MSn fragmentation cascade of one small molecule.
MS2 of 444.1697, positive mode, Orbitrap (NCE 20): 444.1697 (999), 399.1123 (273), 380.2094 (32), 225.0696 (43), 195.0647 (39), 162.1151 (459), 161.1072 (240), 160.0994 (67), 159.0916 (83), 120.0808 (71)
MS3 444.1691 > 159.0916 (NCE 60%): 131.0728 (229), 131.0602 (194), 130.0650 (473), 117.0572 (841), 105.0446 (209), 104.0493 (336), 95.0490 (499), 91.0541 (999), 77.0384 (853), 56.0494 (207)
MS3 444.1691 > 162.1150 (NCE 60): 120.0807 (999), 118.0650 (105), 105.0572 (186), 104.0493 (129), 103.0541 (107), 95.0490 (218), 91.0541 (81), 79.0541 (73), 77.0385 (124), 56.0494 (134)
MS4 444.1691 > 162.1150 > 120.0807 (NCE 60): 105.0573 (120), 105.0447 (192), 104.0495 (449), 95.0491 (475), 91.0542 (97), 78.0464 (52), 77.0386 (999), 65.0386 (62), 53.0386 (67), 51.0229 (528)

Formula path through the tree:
C21H26N5O4S+ -(C11H15N3O4S)-> C10H11N2+
C21H26N5O4S+ -(C11H12N3O4S)-> C10H14N2+ -(C2H4N)-> C8H10N+
Ion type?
[M+H]+
Identify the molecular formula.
C21H25N5O4S
Identify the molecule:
N,N-DIMETHYL-5-{5-METHYL-4-[(4-PHENYLPIPERAZIN-1-YL)SULFONYL]FURAN-2-YL}-1H-PYRAZOLE-4-CARBOXAMIDE
Top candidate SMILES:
Cc1oc(-c2[nH]ncc2C(=O)N(C)C)cc1S(=O)(=O)N1CCN(c2ccccc2)CC1
